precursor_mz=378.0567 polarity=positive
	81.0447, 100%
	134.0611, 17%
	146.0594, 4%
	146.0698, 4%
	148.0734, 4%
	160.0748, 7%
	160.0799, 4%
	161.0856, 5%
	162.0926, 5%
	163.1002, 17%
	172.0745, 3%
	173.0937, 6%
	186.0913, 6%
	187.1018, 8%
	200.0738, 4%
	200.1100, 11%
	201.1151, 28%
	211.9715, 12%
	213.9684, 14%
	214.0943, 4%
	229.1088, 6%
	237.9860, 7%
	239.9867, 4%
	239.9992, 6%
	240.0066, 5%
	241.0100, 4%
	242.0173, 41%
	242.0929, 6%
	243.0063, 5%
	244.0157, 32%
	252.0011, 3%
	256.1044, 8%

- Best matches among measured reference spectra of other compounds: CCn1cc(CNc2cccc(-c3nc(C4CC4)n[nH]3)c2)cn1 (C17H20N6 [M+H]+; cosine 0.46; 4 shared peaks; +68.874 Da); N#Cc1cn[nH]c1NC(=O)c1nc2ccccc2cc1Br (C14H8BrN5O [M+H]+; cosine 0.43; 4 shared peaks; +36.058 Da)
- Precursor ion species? [M+H]+
- Exact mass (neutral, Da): 377.0487
- What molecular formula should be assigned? C15H16BrN5O2
- Interpret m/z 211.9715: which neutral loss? C7H10N4O
- Degrees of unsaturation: 10
- Annotated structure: Cc1cc2c(cc1Br)N(C(=O)C1(n3cnnn3)CC1)CC(C)O2
- Compound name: 6-bromo-2,7-dimethyl-4-[1-(1H-1,2,3,4-tetrazol-1-yl)cyclopropanecarbonyl]-3,4-dihydro-2H-1,4-benzoxazine
- Instrument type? Bruker timsTOF Pro 2
- Collision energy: 40 eV
- CCS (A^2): 176.1
